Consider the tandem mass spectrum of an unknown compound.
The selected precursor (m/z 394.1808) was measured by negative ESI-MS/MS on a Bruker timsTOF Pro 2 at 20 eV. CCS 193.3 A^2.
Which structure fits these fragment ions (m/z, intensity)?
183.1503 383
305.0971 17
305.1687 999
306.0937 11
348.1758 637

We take [M+HCOO]-, so the intact neutral weighs 394.1808 - 44.9982 = 349.1826 Da.
Accurate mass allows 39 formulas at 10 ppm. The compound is C18H27N3O2S (+0.6 ppm, 7 rings plus double bonds).
Product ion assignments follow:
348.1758 C18H26N3O2S-, loss of formic acid from the adduct (CH2O2)
305.1687 C17H25N2OS-, loss of C2H3NO3
183.1503 C10H19N2O-, loss of C9H9NO3S
Fragment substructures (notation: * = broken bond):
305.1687 *N1CCC(NC(=O)C(SCc2ccccc2)C(C)C)CC1
183.1503 *C(C(=O)NC1CCN(*)CC1)C(C)C
In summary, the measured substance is CC(C)C(SCc1ccccc1)C(=O)NC1CCN(C(N)=O)CC1, of composition C18H27N3O2S.
